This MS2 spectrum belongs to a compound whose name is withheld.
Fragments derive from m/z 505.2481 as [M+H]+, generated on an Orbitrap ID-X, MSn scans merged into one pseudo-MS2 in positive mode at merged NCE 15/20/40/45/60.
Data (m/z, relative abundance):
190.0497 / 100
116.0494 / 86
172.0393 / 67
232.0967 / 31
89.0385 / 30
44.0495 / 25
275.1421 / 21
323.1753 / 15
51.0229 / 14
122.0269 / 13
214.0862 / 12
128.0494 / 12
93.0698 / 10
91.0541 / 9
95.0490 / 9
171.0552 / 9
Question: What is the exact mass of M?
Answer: 504.2406
Question: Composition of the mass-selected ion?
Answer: C25H37N4O5S+
Question: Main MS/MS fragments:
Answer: 323.1753 C20H23N2O2+; 275.1421 C12H23N2O3S+; 172.0393 C10H6NO2+; 122.0269 C3H8NO2S+; 116.0494 C8H6N+; 89.0385 C7H5+; 51.0229 C4H3+; 44.0495 C2H6N+
Question: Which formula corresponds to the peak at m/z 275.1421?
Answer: C12H23N2O3S+
Question: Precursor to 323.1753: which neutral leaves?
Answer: C5H14N2O3S
Question: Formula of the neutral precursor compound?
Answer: C25H36N4O5S
Question: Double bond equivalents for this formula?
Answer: 10
Question: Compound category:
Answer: Organoheterocyclic compounds / Quinolines and derivatives
Question: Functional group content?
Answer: amide; alcohol; tertiary amine; sulfonamide; benzene ring; pyridine; piperidine
Question: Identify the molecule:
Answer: Velusetrag
Question: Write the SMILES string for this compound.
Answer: CC(C)n1c(=O)c(C(=O)NC2CC3CCC(C2)N3CC(O)CN(C)S(C)(=O)=O)cc2ccccc21
